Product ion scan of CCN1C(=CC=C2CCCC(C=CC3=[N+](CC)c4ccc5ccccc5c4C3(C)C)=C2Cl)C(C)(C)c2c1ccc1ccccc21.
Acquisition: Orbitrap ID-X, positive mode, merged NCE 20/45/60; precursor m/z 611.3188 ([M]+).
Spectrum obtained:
peaks <- data.frame(x = c(611.3190, 581.2718, 545.2952, 336.1753, 322.1601, 321.1518, 312.1755, 308.1442, 298.1599, 272.1439, 258.1279, 236.1437, 234.1281, 233.1203, 224.1437, 222.1280, 219.1044, 208.1123, 194.0966, 182.0965),
  i = c(86, 33, 16, 31, 9, 9, 9, 11, 11, 15, 17, 25, 100, 12, 17, 99, 19, 27, 15, 21))
